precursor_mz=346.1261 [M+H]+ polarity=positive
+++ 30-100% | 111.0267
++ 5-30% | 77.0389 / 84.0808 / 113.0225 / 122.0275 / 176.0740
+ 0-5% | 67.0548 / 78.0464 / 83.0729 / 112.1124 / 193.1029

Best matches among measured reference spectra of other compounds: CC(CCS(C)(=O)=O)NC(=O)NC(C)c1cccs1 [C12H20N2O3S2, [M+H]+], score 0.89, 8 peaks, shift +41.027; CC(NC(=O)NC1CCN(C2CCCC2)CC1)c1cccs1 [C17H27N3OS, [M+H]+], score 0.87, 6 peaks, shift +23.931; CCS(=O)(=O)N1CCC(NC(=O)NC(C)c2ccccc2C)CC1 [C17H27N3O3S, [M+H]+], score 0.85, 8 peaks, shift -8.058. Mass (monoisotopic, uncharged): 345.1181. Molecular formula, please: C14H23N3O3S2. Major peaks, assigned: 176.0740 C7H14NO2S+, 122.0275 C3H8NO2S+, 111.0267 C6H7S+, 84.0808 C5H10N+. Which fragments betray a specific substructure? 84.0808 = tetrahydropyridinium (piperidine type). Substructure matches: sulfonamide, urea, piperidine, thiophene. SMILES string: C(=O)(NC1CCN(S(=O)(=O)CC)CC1)NC(C)c1cccs1. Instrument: Bruker timsTOF Pro 2. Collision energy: 40 eV. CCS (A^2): 174.0.
